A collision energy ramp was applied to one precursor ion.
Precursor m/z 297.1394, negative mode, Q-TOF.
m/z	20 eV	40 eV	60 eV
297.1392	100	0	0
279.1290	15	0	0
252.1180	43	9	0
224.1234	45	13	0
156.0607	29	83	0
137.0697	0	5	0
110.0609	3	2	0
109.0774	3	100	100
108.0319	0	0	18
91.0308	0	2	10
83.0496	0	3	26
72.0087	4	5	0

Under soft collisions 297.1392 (C13H21N4O2S-) leads; under hard collisions 109.0774 (C6H9N2-) leads.
- What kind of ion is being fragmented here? [M-H]-
- Can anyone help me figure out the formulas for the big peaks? 279.1290 C13H19N4OS-, 252.1180 C12H18N3OS-, 224.1234 C11H18N3S-, 109.0774 C6H9N2-, 108.0319 C5H4N2O-, 83.0496 C5H7O-
- What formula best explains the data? C13H22N4O2S
- Candidate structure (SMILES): CC(C)(C)c1nsc(N2CCC(C(O)C(N)=O)CC2)n1
